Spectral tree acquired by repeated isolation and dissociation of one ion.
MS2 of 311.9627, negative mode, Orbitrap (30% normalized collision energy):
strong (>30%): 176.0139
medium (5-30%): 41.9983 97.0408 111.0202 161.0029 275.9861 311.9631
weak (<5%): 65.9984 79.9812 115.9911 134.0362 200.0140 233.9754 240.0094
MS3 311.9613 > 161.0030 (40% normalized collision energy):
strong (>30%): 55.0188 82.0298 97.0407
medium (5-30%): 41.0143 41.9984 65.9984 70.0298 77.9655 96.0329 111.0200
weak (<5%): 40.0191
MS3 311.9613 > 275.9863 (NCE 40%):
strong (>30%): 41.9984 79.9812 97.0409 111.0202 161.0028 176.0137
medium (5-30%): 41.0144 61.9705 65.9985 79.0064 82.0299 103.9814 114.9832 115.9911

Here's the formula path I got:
C8H8Cl2N3O4S- -(C4H3Cl2NO)-> C4H5N2O3S-
C8H8Cl2N3O4S- -(ClH)-> C8H7ClN3O4S-
Which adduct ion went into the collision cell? [M-H]-. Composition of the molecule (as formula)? C8H9Cl2N3O4S. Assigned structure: Cc1onc(N)c1S(=O)(=O)NC(=O)C1CC1(Cl)Cl.
